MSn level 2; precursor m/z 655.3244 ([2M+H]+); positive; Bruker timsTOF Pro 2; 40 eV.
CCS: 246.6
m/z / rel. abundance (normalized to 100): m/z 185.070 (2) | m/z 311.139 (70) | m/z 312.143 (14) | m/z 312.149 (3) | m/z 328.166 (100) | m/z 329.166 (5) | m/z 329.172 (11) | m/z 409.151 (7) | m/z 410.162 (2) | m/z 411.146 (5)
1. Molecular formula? C18H21N3O3
2. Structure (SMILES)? CCC(CC)C(=O)Nc1ccc(Oc2cccc(C(N)=O)c2)nc1
